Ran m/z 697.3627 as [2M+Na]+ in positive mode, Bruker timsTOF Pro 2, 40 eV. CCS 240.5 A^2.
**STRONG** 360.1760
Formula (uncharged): C16H26F3NO3. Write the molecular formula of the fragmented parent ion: C32H52F6N2NaO6+.
